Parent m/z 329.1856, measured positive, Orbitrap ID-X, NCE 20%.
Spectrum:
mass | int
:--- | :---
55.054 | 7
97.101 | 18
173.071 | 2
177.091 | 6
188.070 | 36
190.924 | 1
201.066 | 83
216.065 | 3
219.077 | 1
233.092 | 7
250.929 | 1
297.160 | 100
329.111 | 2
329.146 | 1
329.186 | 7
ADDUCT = [M+H]+
FORMULA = C19H24N2O3
SMILES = COC(=O)c1cn(CC(=O)NC2CCCCCC2)c2ccccc12
